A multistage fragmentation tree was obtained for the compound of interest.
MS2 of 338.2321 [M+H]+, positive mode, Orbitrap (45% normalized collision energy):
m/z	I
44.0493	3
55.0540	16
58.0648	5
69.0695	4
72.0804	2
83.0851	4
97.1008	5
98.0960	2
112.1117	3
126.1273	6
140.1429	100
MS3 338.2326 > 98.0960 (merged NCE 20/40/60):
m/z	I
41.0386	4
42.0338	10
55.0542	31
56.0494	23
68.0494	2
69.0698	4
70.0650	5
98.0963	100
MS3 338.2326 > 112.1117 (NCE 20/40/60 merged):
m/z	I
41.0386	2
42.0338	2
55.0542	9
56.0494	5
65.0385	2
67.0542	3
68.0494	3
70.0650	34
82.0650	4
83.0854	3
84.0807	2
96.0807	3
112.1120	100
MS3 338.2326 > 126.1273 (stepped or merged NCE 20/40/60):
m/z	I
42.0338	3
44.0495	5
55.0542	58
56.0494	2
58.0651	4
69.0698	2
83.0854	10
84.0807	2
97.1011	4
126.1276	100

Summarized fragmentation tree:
C19H32NO4+ -(C13H20O4)-> C6H12N+
C19H32NO4+ -(C12H18O4)-> C7H14N+
C19H32NO4+ -(C11H16O4)-> C8H16N+
- Molecular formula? C19H31NO4
- Canonical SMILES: COc1cccc(OC)c1OCCOCCN1CC(C)CC(C)C1
